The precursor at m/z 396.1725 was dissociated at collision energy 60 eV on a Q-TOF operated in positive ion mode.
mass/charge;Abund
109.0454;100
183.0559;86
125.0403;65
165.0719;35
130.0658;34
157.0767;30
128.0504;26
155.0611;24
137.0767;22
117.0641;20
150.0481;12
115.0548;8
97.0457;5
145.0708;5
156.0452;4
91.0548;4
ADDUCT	[M+H]+
CANDIDATE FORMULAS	C19H23F2N3O4 (-1.1 ppm), C22H22FN3O3 (+1.8 ppm), C16H23FN7O2P (+4.4 ppm); 102 CHNOPSFCl formulas within 10 ppm
FORMULA	C22H22FN3O3
NAME	N-(8-fluoro-2,3,4,5-tetrahydro-1-benzoxepin-5-yl)-5-(methoxymethyl)-1-phenyl-1H-pyrazole-4-carboxamide
SMILES	O(C)Cc1c(C(=O)NC2CCCOc3cc(F)ccc32)cnn1-c1ccccc1
